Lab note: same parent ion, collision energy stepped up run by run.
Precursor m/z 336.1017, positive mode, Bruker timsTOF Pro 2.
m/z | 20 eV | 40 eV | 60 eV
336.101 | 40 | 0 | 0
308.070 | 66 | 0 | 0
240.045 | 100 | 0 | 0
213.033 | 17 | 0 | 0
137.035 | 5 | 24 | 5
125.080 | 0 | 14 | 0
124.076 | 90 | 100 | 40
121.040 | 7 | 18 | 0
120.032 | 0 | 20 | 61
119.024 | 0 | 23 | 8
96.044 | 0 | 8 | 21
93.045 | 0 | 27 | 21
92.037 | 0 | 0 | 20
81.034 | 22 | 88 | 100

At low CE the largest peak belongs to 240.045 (C9H10N3O3S+); by high CE, 81.034 (C5H5O+) is largest.
Q: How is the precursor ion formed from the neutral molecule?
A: [M+H]+
Q: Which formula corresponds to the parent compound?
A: C15H17N3O4S
Q: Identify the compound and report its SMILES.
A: CCc1noc2ncc(S(=O)(=O)N(CC)Cc3ccoc3)cc12
